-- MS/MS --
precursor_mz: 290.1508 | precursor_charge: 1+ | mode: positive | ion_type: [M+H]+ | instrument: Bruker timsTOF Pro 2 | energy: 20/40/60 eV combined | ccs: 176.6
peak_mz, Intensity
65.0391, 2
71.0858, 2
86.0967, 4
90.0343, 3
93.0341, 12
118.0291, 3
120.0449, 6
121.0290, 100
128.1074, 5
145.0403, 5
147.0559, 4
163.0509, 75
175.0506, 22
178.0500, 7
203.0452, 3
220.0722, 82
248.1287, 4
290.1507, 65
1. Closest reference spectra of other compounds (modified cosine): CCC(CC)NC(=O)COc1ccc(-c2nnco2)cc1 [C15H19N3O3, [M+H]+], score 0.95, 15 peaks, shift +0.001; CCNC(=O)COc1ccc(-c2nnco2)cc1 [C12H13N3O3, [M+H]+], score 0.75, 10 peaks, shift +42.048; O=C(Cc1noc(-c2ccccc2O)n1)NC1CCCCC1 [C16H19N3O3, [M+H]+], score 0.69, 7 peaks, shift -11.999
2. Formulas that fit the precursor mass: C15H19N3O3 (+3.1 ppm), C14H24ClNO3 (-3.3 ppm), C10H19F4N3O2 (+7.6 ppm), C12H23N3O3S (-8.6 ppm), C15H22ClF2N (+9.1 ppm); 20 CHNOPSFCl formulas within 10 ppm
3. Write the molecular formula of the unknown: C15H19N3O3
4. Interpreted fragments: 220.0722 C10H10N3O3+; 175.0506 C9H7N2O2+; 163.0509 C8H7N2O2+; 120.0449 C7H6NO+; 93.0341 C6H5O+
5. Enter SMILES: CC(C)C(C)NC(=O)COc1ccc(-c2nnco2)cc1
6. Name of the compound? N-(3-methylbutan-2-yl)-2-[4-(1,3,4-oxadiazol-2-yl)phenoxy]acetamide
